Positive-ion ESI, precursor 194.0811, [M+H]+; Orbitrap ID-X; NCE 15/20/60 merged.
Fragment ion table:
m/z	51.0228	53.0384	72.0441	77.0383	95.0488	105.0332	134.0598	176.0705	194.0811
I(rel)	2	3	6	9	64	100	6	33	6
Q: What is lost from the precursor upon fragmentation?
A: H2O (water) to 176.0705, C2H4O2 (acetic acid) to 134.0598
Q: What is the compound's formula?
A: C10H11NO3
Q: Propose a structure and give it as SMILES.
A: O=C(O)CCNC(=O)c1ccccc1
Q: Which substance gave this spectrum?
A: Betamipron
